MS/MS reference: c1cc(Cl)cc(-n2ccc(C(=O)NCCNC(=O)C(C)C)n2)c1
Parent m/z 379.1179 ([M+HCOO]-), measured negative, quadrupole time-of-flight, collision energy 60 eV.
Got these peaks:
Mass = 177.0226 126.0119 141.0457
I(rel) = 100 79 45
ion = [C9H6ClN2-] - [C9H5N2-]
CCS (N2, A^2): 195.8
